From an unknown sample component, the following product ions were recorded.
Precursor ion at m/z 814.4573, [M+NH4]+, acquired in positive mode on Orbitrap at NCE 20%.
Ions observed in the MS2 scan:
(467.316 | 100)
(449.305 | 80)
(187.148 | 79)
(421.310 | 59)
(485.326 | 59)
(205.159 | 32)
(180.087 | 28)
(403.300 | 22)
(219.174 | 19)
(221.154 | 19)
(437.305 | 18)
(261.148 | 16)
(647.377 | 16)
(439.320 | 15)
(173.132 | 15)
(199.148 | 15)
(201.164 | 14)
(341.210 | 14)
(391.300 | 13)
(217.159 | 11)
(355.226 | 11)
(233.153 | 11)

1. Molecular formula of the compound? C41H64O15
2. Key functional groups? ester, aldehyde, alcohol, glycoside
3. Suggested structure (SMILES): CC1(C=O)CCC2(C(=O)OC3OC(CO)C(O)C(O)C3O)CCC3(C)C(=CCC4C5(C)CC(O)C(OC6OCC(O)C(O)C6O)C(C)(CO)C5CCC43C)C2C1
